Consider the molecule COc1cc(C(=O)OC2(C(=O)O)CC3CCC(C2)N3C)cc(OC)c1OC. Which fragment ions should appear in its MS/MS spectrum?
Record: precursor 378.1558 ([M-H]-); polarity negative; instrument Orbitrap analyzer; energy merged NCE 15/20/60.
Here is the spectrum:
strong (>30%): 211.059 [C10H11O5-]
medium (5-30%): 137.023 [C7H5O3-] 152.047 [C8H8O3-] 153.054 [C8H9O3-] 166.086 [C9H12NO2-]
weak (<5%): 109.029 125.995 [C5H2O4-] 137.995 155.034
